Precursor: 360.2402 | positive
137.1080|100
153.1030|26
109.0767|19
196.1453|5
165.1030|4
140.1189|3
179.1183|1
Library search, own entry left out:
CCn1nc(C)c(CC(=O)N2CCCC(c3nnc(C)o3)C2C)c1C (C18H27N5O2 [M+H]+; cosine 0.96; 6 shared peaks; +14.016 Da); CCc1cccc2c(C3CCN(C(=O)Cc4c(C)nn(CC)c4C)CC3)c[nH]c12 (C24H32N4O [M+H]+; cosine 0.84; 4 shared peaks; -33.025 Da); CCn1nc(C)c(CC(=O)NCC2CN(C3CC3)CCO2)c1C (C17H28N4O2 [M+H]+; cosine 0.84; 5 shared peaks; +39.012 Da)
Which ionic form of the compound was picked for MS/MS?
[M+H]+
Neutral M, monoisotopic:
359.2321
Formulas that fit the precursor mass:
C14H32F3N5S (-0.4 ppm), C19H29N5O2 (+2.2 ppm), C16H30F5N3 (-8.5 ppm); 19 CHNOPSFCl formulas within 10 ppm
Candidate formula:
C19H29N5O2
Substructure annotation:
amide; piperidine; pyrazole
Enter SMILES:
CC1C(c2nnc(CC)o2)CCCN1C(=O)Cc1c(C)nn(CC)c1C
Which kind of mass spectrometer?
Bruker timsTOF Pro 2
CE:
40 eV
Collision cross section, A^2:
184.3
